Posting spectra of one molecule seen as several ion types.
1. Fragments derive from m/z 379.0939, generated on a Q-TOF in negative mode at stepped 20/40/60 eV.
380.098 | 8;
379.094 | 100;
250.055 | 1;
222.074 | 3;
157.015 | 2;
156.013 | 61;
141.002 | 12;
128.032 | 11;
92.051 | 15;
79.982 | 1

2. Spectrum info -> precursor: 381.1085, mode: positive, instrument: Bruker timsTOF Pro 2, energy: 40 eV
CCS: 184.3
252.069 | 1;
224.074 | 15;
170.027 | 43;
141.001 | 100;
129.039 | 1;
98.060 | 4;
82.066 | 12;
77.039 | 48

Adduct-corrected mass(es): 380.1012 from 379.0939 as [M-H]-; 380.1012 from 381.1085 as [M+H]+.
{"formula": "C18H18F2N2O3S", "fragments": "from the [M+H]+ precursor, 224.074 C11H14NO2S+; 170.027 C7H8NO2S+; 141.001 C6H5O2S+; 82.066 C5H8N+; 77.039 C6H5+", "smiles": "O=C(Nc1ccc(F)c(F)c1)C1CCN(S(=O)(=O)c2ccccc2)CC1", "name": "1-(benzenesulfonyl)-N-(3,4-difluorophenyl)piperidine-4-carboxamide"}
